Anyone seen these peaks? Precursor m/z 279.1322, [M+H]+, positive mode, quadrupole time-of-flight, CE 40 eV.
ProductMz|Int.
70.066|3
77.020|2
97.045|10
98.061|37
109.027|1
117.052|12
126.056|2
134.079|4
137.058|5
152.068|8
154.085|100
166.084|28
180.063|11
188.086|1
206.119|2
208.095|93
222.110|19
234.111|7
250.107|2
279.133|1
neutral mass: 278.1242
precursor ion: C12H18F3N2O2+
fragments: 208.095 C9H13F3NO+, 154.085 C6H11F3N+, 98.061 C5H8NO+
formula: C12H17F3N2O2
rdbe: 4
groups: amide; lactam; piperidine; trifluoromethyl
name: 5-[3-(trifluoromethyl)piperidine-1-carbonyl]piperidin-2-one
smiles: O=C1CCC(C(=O)N2CCCC(C(F)(F)F)C2)CN1
